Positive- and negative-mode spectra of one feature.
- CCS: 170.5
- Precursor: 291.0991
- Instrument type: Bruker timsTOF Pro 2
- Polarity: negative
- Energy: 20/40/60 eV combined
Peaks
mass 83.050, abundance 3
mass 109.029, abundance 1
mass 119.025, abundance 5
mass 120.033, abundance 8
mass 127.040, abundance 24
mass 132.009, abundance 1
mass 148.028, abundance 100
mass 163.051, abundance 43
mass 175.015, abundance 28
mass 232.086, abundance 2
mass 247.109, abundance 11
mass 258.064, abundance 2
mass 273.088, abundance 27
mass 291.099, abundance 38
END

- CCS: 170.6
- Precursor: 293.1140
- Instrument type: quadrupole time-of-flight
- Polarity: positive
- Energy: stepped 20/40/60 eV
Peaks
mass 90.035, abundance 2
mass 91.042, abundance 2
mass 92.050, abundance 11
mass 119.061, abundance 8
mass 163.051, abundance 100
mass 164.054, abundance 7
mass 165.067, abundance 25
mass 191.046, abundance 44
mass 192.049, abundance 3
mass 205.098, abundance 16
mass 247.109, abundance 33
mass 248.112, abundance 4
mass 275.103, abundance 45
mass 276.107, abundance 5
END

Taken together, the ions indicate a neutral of 292.1064 from 291.0991 as [M-H]-; 292.1067 from 293.1140 as [M+H]+.
Deduce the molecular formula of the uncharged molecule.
C14H16N2O5
What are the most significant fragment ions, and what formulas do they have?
from the [M-H]- precursor, 273.088 C14H13N2O4-, 175.015 C8H3N2O3-, 163.051 C8H7N2O2-, 148.028 C7H4N2O2-, 127.040 C6H7O3-
Report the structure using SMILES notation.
Cn1c(=O)oc2cc(NC(=O)CC(C)(C)C(=O)O)ccc21
What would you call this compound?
2,2-dimethyl-3-[(3-methyl-2-oxo-2,3-dihydro-1,3-benzoxazol-6-yl)carbamoyl]propanoic acid
